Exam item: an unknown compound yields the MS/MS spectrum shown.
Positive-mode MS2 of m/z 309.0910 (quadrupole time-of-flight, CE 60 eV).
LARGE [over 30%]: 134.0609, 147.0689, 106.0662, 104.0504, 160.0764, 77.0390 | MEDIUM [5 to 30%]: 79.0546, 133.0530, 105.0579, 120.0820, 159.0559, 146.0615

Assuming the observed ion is [M+H]+, M is 309.0910 - 1.0073 = 308.0837 Da.
Elemental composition C14H16N2O4S (+2.1 ppm, RDBE 8), picked from 62 formulas within 10 ppm.
With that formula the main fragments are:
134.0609 C8H8NO+, loss of C6H9NO3S
133.0530 C8H7NO+, loss of C6H10NO3S
106.0662 C7H8N+, loss of C7H9NO4S
105.0579 C7H7N+, loss of C7H10NO4S
104.0504 C7H6N+, loss of C7H11NO4S
Possible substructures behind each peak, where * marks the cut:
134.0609 *c1cc2nc(C)ccc2o1
133.0530 *c1cc2nc(C)ccc2o1
The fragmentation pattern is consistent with c1cc2oc(C(=O)N3CCS(=O)(=O)CC3C)cc2nc1C, formula C14H16N2O4S.
